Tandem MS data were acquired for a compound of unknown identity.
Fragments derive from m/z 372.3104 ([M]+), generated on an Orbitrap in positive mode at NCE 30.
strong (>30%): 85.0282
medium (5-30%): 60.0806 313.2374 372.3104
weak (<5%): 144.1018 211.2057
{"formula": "C21H42NO4+", "smiles": "CCCCCCCCCCCCCC(=O)OC(CC(=O)O)C[N+](C)(C)C", "name": "Tetradecanoylcarnitine", "main_family": "Hominidae"}
